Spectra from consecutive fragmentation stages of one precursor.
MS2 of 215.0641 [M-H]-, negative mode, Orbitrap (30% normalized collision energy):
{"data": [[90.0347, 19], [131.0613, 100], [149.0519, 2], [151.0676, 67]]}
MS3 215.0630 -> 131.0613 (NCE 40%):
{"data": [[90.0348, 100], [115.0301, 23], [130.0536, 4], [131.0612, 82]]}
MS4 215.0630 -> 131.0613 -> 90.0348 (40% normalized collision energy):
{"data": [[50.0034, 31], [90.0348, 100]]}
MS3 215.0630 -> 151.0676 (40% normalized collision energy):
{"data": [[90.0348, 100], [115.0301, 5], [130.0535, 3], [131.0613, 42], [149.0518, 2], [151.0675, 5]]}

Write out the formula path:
C9H9F2N2O2- -(CH2F2O2)-> C8H7N2- -(C2H3N)-> C6H4N-
C9H9F2N2O2- -(CHFO2)-> C8H8FN2-
Which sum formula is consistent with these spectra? C9H10F2N2O2
2D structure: O=C(O)Cn1nc(C(F)F)c2c1CCC2
